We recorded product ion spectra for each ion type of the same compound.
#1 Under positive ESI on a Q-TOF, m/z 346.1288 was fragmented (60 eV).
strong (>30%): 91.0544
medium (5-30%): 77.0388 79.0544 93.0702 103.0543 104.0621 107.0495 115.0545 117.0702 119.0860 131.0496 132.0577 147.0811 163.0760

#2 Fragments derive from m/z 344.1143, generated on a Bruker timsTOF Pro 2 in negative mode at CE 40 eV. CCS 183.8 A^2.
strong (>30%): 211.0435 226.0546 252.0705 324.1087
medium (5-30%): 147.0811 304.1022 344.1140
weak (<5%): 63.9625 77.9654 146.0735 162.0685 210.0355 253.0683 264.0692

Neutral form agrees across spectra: 345.1215 from 346.1288 as [M+H]+, 345.1216 from 344.1143 as [M-H]-.
- What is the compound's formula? C16H21F2NO3S
- Annotated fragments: from the [M+H]+ precursor, 119.0860 C9H11+, 117.0702 C9H9+, 107.0495 C7H7O+, 103.0543 C8H7+, 91.0544 C7H7+
- Predicted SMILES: CC1(C)Cc2cc(S(=O)(=O)NC3CCCC(F)(F)C3)ccc2O1
